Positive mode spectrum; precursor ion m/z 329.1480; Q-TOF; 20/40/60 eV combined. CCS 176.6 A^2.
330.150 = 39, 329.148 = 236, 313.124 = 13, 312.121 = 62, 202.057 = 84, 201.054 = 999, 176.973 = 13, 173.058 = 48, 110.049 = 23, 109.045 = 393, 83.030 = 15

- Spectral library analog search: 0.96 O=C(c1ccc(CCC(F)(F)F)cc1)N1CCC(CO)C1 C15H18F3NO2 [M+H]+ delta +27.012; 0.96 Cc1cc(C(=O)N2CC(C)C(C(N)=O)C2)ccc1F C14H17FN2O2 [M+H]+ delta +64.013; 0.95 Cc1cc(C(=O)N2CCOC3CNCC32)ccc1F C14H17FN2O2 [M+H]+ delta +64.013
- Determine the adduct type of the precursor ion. [M+H]+
- Possible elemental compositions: C16H19F3N2O2 (+2.6 ppm), C10H22ClFN6O3 (-5.7 ppm), C13H26ClFN2O2S (+6.0 ppm), C19H16N6 (-8.9 ppm); 50 CHNOPSFCl formulas within 10 ppm
- Formula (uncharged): C16H19F3N2O2
- Structural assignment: CC1CN(C(=O)c2ccc(CCC(F)(F)F)cc2)CC1C(N)=O
